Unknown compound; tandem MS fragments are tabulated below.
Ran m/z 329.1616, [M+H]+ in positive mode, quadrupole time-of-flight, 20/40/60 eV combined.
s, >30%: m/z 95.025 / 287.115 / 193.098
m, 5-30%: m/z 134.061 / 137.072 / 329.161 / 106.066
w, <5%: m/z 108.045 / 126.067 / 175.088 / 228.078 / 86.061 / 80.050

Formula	C17H20N4O3
Smiles	CNC(=O)C1CN(C(=O)c2ccnn2C(C)C)c2ccccc2O1
Name	N-methyl-4-[1-(propan-2-yl)-1H-pyrazole-5-carbonyl]-3,4-dihydro-2H-1,4-benzoxazine-2-carboxamide
